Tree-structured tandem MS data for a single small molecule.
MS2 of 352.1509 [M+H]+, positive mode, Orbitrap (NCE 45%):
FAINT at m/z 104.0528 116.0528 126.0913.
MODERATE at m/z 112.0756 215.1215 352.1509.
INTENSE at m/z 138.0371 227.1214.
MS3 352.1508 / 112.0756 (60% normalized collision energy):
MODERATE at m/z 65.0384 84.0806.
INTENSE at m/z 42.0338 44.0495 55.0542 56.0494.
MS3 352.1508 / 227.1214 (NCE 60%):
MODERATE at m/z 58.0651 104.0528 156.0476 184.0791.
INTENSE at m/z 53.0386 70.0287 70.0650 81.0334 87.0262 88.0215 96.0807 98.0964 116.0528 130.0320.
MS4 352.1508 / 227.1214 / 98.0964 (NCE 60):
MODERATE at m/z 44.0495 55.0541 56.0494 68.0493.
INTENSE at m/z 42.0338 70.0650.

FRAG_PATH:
C17H26N3OS2+, minus C11H16N2S2 gives C6H10NO+
C17H26N3OS2+, minus C6H7NS gives C11H19N2OS+, minus C5H7NOS gives C6H12N+
{"formula": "C17H25N3OS2", "smiles": "O=C(C1CCCN(Cc2nc3c(s2)CCC3)C1)N1CCSCC1", "name": "4-[1-({4H,5H,6H-cyclopenta[d][1,3]thiazol-2-yl}methyl)piperidine-3-carbonyl]thiomorpholine"}
